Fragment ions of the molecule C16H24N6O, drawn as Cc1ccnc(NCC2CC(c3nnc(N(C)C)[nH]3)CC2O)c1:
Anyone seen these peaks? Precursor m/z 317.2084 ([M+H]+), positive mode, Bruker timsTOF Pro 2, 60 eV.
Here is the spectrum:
175.0983 = 100, 92.0502 = 87, 121.0767 = 80, 163.0987 = 44, 161.0828 = 37, 77.0392 = 15, 120.0563 = 13, 191.1296 = 13, 147.0795 = 12, 109.0767 = 12, 148.0746 = 11, 94.0659 = 10, 147.0672 = 10, 125.0828 = 10, 71.0610 = 8, 104.0502 = 7
